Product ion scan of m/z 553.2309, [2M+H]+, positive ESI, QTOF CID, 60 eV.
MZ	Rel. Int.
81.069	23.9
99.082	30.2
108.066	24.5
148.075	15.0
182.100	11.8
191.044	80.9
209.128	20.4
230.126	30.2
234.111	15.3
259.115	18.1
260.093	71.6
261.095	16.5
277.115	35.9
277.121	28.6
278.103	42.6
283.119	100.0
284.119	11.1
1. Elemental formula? C14H16N2O4
2. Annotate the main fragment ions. 260.093 C14H14NO4+, 191.044 C9H7N2O3+, 99.082 C6H11O+
3. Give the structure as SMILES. NC(=O)c1nc2cc(OCC3CCCOC3)ccc2o1
